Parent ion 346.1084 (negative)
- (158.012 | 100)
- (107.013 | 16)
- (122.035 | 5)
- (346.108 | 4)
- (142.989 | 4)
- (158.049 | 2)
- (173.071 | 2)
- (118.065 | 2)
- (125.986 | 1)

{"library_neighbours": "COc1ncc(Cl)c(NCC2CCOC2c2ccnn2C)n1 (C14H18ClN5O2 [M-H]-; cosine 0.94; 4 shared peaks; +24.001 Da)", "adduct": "[M-H]-", "formula": "C16H18ClN5O2", "groups": "lactam; methoxy; pyridine; pyrimidine; aryl chloride", "smiles": "COc1ncc(Cl)c(NCC2CC(=O)N(C)C2c2ccncc2)n1", "instrument": "Bruker timsTOF Pro 2", "collision_energy": "40 eV", "ccs": "181.4"}
